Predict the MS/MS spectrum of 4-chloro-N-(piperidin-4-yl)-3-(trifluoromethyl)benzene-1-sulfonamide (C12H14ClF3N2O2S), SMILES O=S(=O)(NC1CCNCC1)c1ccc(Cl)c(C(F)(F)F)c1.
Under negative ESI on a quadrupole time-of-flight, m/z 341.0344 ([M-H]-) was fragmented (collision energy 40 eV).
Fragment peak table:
+++ (over 30%): 193.9988 220.0146 277.0723 341.0338 [C12H13ClF3N2O2S-]
++ (5 to 30%): 178.9879 [C7H3ClF3-] 194.9827 225.9466 257.9612 [C7H4ClF3NO2S-]
